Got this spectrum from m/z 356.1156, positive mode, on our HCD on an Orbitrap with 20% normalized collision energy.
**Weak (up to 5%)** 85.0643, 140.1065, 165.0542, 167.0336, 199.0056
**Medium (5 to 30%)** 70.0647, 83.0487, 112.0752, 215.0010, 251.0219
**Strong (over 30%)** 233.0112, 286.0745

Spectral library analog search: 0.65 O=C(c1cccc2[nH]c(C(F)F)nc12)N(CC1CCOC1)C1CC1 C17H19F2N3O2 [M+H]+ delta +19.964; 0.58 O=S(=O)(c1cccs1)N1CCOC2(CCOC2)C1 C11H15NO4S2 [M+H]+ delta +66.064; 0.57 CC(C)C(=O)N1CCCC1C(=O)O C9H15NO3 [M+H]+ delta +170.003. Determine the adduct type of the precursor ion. [M+H]+. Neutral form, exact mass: 355.1090. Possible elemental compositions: C16H21NO6S (-1.8 ppm), C11H20Cl2FN7O (-2.0 ppm), C17H22FNO2S2 (+2.0 ppm); 38 CHNOPSFCl formulas within 5 ppm. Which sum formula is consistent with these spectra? C16H21NO6S. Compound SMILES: COc1cc(C(=O)O)ccc1S(=O)(=O)N(CC1CCOC1)C1CC1.
